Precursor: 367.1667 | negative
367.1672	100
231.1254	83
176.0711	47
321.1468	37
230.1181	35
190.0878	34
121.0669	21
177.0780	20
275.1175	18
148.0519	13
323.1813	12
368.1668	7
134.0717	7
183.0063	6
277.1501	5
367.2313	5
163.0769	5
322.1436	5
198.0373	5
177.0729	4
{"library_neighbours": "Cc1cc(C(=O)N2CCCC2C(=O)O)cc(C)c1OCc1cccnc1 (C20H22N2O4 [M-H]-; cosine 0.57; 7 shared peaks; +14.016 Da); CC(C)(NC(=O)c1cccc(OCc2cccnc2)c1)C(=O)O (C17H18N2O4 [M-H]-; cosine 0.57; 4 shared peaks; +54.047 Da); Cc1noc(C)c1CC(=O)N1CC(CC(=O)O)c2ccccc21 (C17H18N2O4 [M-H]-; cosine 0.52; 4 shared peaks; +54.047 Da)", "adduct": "[M-H]-", "neutral_mass": "368.1736", "formula": "C21H24N2O4", "fragments": "231.1254 C14H17NO2-; 230.1181 C14H16NO2-; 176.0711 C10H10NO2-", "name": "1-{3,5-dimethyl-4-[(pyridin-3-yl)methoxy]benzoyl}piperidine-3-carboxylic acid", "smiles": "c1ccncc1COc1c(C)cc(C(=O)N2CCCC(C(=O)O)C2)cc1C", "instrument": "Bruker timsTOF Pro 2", "collision_energy": "20/40/60 eV combined", "ccs": "195.7"}
